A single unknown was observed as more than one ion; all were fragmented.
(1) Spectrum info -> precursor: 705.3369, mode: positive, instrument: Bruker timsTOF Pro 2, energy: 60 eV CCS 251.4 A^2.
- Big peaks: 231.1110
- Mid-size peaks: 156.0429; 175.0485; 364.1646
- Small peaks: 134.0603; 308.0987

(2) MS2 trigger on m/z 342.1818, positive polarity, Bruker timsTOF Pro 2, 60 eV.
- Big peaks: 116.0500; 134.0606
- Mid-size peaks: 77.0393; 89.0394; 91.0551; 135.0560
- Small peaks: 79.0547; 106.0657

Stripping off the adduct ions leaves 341.1738 from 705.3369 as [2M+Na]+; 341.1745 from 342.1818 as [M+H]+.
{"formula": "C19H23N3O3", "fragments": "from the [2M+Na]+ precursor, 231.1110 C11H16N2NaO2+, 175.0485 C7H8N2NaO2+, 156.0429 C8H7NNaO+, 134.0603 C8H8NO+", "smiles": "CC(C)(C)n1nc(C(=O)OCc2ccccc2C(N)=O)cc1C1CC1", "name": "(2-carbamoylphenyl)methyl 1-tert-butyl-5-cyclopropyl-1H-pyrazole-3-carboxylate"}
